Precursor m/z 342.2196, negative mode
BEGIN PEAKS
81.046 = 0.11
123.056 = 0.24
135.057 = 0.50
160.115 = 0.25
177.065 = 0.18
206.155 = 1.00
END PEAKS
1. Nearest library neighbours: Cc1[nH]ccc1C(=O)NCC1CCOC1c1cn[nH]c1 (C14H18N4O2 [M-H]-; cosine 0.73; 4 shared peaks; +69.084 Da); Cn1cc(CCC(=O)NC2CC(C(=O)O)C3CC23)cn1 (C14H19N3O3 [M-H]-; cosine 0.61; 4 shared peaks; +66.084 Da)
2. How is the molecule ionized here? [M-H]-
3. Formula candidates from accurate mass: C20H29N3O2 (+2.6 ppm), C19H34ClNO2 (-2.7 ppm), C10H27F2N9O2 (+3.8 ppm), C25H29N (-9.1 ppm), C18H28F3N3 (+9.7 ppm); 20 CHNOPSFCl formulas within 10 ppm
4. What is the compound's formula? C20H29N3O2
5. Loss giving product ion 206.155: C7H8N2O
6. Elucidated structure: Cc1nc(=O)[nH]c(C)c1CCC(=O)NCC1C2CC3CC(C2)CC1C3
7. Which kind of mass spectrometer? Bruker timsTOF Pro 2
8. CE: 60 eV
9. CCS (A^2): 185.0
